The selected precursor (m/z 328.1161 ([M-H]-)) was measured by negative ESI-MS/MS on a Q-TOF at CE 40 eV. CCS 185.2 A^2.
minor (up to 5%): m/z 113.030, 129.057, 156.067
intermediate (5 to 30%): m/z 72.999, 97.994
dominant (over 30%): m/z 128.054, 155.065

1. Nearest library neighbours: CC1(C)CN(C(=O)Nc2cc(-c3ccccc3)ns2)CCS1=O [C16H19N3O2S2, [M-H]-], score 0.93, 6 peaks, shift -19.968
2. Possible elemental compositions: C10H20FN3O8 (-0.2 ppm), C14H23N3O2S2 (+0.6 ppm), C9H15F4N7O2 (+3.2 ppm); 51 CHNOPSFCl formulas within 10 ppm
3. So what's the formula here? C14H23N3O2S2
4. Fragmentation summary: 155.065 C7H11N2S-, 128.054 C6H10NS-, 113.030 C5H7NS-, 97.994 C3H2N2S-, 72.999 C2H3NS-
5. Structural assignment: CC(C)Cc1cnc(NC(=O)N2CCS(=O)C(C)(C)C2)s1
